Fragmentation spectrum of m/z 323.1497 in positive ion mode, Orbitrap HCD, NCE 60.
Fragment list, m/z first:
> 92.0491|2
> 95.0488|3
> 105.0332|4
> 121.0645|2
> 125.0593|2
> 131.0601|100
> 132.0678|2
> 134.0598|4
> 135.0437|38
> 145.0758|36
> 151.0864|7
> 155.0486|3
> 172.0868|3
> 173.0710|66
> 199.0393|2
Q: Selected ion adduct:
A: [M+H]+
Q: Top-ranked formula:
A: C18H18N4O2
Q: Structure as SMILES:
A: COc1ccc(C=NNC(=O)CCc2nc3ccccc3[nH]2)cc1
